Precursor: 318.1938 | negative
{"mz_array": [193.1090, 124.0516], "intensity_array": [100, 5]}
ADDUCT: [M-H]-
NEUTRAL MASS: 319.2008
FORMULA: C16H25N5O2
SMILES: CC(=O)Nc1ccn(C2CCN(C(=O)NC3CCCC3C)C2)n1
INSTRUMENT: Bruker timsTOF Pro 2
COLLISION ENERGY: 20 eV
CCS: 176.1
